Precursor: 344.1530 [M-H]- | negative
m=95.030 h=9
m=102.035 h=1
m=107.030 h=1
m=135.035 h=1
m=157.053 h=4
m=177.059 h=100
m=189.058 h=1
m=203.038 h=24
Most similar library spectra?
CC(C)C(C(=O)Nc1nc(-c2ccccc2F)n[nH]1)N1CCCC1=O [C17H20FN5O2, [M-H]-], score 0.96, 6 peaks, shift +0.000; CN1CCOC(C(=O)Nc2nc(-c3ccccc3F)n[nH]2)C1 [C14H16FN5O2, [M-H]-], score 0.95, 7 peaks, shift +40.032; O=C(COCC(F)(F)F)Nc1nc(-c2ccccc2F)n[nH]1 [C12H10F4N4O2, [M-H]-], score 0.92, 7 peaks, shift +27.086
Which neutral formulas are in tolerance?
C17H20FN5O2 (+0.5 ppm), C10H28N5O4PS (+0.9 ppm), C12H29ClN3O4P (+5.4 ppm), C12H18F3N9 (-10.0 ppm); 47 CHNOPSFCl formulas within 10 ppm
Composition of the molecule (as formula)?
C17H20FN5O2
Anyone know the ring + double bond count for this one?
10
Structure, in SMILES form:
CCC(=O)N1CCCC(C(=O)Nc2nc(-c3ccccc3F)n[nH]2)C1
Putative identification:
N-[3-(2-fluorophenyl)-1H-1,2,4-triazol-5-yl]-1-propanoylpiperidine-3-carboxamide
Instrument:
Bruker timsTOF Pro 2
Collision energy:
60 eV
Collision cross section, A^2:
189.1
